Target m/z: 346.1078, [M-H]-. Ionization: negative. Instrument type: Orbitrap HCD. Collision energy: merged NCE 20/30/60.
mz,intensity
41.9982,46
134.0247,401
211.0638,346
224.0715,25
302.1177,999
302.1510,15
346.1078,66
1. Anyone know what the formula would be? C21H17NO4
2. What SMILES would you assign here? Cc1ccc(Oc2ccc(NC(=O)c3ccccc3C(=O)O)cc2)cc1
